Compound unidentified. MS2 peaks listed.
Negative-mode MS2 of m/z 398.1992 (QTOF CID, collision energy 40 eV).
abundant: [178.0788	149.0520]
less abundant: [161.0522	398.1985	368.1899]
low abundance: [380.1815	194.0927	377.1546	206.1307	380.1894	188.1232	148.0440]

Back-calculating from [M-H]-, 398.1992 + 1.0073 yields a neutral mass of 399.2065 Da.
60 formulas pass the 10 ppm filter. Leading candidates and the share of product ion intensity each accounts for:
C21H26FN5O2 -1.4 ppm, 98%
C22H30N3O2P -2.7 ppm, 97%
C18H27F2N5O3 -4.3 ppm, 98%
C19H31FN3O3P -5.6 ppm, 98%
C20H31ClFN3O2 -6.0 ppm, 98%
Fragments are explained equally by C21H26FN5O2 and C18H27F2N5O3; identified formula C21H26FN5O2 (-1.4 ppm, RDBE 11).
Diagnostic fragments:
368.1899 C20H23FN5O-, loss of formaldehyde (CH2O)
178.0788 C9H9FN3-, loss of C12H16N2O2
161.0522 C9H6FN2-, loss of C12H19N3O2
149.0520 C8H6FN2-, loss of C13H19N3O2
Suggested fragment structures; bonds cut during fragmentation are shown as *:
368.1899 *CCC(C(=O)NCCc1nc2cc(F)ccc2[nH]1)C(*)c1ccnn1C(C)C
178.0788 *NCCc1nc2cc(F)ccc2[nH]1
161.0522 *CCc1nc2cc(F)ccc2[nH]1
149.0520 *Cc1nc2cc(F)ccc2[nH]1
Hit: (2R,3R)-N-[2-(5-fluoro-1H-1,3-benzodiazol-2-yl)ethyl]-2-[1-(propan-2-yl)-1H-pyrazol-5-yl]oxane-3-carboxamide, C21H26FN5O2, CC(C)n1nccc1C1OCCCC1C(=O)NCCc1nc2cc(F)ccc2[nH]1
